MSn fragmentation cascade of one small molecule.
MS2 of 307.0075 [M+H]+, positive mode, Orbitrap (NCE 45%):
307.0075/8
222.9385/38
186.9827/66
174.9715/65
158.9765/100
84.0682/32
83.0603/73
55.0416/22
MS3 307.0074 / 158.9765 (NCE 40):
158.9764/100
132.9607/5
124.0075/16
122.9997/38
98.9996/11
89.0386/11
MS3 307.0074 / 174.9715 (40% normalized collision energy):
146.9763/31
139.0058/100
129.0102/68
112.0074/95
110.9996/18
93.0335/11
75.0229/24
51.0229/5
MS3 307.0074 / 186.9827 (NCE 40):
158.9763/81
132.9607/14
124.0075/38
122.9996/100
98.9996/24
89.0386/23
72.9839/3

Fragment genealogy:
C11H13Cl2N2O2S+, minus C4H8N2O2S gives C7H5Cl2+
{"formula": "C11H12Cl2N2O2S", "smiles": "CC1=NCCN1S(=O)(=O)c1cc(C)c(Cl)cc1Cl"}
